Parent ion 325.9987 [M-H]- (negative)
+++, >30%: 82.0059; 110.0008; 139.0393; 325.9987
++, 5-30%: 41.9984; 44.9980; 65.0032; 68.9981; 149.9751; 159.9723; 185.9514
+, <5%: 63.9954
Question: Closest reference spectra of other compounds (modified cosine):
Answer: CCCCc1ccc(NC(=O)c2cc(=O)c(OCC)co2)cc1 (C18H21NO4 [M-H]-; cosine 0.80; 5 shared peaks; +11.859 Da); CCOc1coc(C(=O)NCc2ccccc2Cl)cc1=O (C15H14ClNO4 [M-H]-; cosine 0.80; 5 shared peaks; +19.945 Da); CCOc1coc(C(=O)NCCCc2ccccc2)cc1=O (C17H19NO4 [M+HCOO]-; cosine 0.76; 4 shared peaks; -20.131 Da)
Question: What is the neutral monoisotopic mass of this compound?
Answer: 327.0065
Question: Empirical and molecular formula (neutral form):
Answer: C14H11Cl2NO4
Question: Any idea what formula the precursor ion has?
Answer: C14H10Cl2NO4-
Question: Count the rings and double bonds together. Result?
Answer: 9
Question: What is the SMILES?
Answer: CCOc1coc(C(=O)Nc2ccc(Cl)c(Cl)c2)cc1=O
Question: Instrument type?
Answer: Orbitrap ID-X, MSn scans merged into one pseudo-MS2
Question: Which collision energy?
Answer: stepped or merged NCE 20/30/40/45/60
